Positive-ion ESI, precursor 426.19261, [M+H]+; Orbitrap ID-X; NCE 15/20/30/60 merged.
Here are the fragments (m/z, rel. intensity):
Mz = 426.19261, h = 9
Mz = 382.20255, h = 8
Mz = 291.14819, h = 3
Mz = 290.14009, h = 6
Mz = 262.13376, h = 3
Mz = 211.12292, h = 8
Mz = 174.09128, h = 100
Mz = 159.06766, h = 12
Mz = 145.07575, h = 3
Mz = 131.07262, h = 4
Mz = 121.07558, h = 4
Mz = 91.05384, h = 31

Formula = C24H28ClN3O2
Groups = amide; methoxy; tertiary amine; benzene ring; indole; piperidine; aryl chloride
Smiles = COc1ccc2c(c1)c(CN1CCC(C(=O)NCc3ccccc3Cl)CC1)cn2C
Name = N-[(2-CHLOROPHENYL)METHYL]-1-[(5-METHOXY-1-METHYL-1H-INDOL-3-YL)METHYL]PIPERIDINE-4-CARBOXAMIDE
